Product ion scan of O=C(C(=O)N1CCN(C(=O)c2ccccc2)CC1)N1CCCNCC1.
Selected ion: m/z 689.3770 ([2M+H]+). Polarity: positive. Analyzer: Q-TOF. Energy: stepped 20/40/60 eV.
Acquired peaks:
- MAJOR [over 30%]: 345.192 [C18H25N4O3+]
- MODERATE [5 to 30%]: 105.033 [C7H5O+]
- MINOR [up to 5%]: 77.039 [C6H5+],105.041
CCS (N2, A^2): 278.3
